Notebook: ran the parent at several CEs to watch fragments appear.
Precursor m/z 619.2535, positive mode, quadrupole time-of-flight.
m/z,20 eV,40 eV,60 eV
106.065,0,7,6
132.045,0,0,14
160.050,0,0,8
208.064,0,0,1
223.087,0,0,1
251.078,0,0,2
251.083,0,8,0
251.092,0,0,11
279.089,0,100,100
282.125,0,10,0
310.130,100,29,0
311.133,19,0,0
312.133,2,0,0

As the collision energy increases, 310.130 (C16H16N5O2+) gives way to 279.089 (C15H11N4O2+) as the dominant ion.
Adduct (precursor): [2M+H]+
For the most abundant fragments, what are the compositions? 310.130 C16H16N5O2+; 279.089 C15H11N4O2+; 251.092 C14H11N4O+; 132.045 C8H6NO+
Formula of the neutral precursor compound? C16H15N5O2
SMILES: CNC(=O)c1cccc(NC(=O)c2ccc3c(c2)nnn3C)c1
What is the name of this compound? 1-methyl-N-[3-(methylcarbamoyl)phenyl]-1H-1,2,3-benzotriazole-5-carboxamide
